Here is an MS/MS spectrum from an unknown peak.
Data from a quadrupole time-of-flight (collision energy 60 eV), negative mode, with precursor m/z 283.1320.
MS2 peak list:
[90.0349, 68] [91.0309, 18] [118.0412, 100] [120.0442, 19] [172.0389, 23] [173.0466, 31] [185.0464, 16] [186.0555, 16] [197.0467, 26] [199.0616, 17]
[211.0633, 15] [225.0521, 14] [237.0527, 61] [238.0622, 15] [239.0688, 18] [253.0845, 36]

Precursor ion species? [M-H]-. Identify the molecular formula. C14H16N6O. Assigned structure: CCCn1nccc1C=Cc1nc2c(cnn2C)c(=O)[nH]1.
